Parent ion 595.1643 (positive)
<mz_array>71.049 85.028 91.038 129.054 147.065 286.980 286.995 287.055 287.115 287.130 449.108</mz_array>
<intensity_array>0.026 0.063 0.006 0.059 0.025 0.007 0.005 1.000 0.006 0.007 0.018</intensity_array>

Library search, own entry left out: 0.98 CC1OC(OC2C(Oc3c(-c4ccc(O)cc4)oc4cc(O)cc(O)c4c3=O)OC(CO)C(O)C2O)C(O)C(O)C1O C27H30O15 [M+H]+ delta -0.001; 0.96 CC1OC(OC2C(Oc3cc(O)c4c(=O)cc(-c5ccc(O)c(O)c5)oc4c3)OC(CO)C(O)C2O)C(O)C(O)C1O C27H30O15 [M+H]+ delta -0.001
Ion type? [M+H]+
What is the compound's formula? C27H30O15
Parent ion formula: C27H31O15+
Which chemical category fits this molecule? Flavonoid glycosides
Biosynthetic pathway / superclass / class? Shikimates and Phenylpropanoids / Flavonoids
Does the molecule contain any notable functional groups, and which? phenol; alcohol; glycoside; benzene ring
Resolved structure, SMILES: CC1OC(OCC2OC(Oc3c(-c4ccc(O)cc4)oc4cc(O)cc(O)c4c3=O)C(O)C(O)C2O)C(O)C(O)C1O
Exam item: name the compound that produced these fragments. Kaempferol 3-robinobioside
Known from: Ginkgo biloba, Camellia sinensis, among others
Instrument: Orbitrap ID-X
Energy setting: 20% (normalized)
